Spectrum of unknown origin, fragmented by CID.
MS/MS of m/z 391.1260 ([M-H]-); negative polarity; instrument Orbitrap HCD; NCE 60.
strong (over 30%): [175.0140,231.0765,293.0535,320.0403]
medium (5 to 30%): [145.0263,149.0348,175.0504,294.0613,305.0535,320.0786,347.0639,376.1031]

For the [M-H]- case the neutral comes to 391.1260 + 1.0073 = 392.1333 Da.
5 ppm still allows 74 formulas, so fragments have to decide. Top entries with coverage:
C17H20N4O7 +0.2 ppm, 52%
C16H18F2N8S -2.7 ppm, 68%
C20H19F3N2O3 -3.8 ppm, 98%
No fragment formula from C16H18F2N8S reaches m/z 175.0504, yet C20H19F3N2O3 explains it as C9H7N2O2-.
C20H19F3N2O3 was retained as the molecular formula: -3.8 ppm, RDBE 11, best fragment agreement.
Assigned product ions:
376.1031 C19H15F3N2O3-, loss of a methyl radical (CH3)
231.0765 C12H11N2O3-, loss of C8H7F3
175.0504 C9H7N2O2-, loss of C11H11F3O
145.0263 C7H4F3-, loss of C13H14N2O3
Fragment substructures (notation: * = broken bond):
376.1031 *Oc1ccc(NC(=O)c2cccc(C(F)(F)F)c2)cc1N1CCCCC1=O
231.0765 *Oc1ccc(NC(*)=O)cc1N1CCCCC1=O
145.0263 *c1cccc(C(F)(F)F)c1
Solution: N-[4-methoxy-3-(2-oxopiperidin-1-yl)phenyl]-3-(trifluoromethyl)benzamide (C20H19F3N2O3), SMILES COc1ccc(NC(=O)c2cccc(C(F)(F)F)c2)cc1N1CCCCC1=O.
